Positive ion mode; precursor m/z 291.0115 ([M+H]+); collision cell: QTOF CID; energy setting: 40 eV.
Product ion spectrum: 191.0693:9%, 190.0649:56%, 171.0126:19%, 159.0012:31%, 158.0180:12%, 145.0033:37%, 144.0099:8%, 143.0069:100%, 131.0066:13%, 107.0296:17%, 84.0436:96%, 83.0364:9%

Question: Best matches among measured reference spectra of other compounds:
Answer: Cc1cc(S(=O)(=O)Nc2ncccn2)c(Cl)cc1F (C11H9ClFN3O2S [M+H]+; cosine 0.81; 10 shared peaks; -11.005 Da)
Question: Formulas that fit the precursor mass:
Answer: C9H8ClFN4O2S (+0.6 ppm), C10F6N4 (+5.2 ppm), C12H6F4O2S (+6.1 ppm), C11H11ClO5S (+9.1 ppm); 62 CHNOPSFCl formulas within 10 ppm
Question: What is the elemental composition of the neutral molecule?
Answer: C9H8ClFN4O2S
Question: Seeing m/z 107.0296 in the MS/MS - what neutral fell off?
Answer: C2H5ClN4O2S
Question: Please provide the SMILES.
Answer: Cc1cc(S(=O)(=O)Nc2nnc[nH]2)c(Cl)cc1F
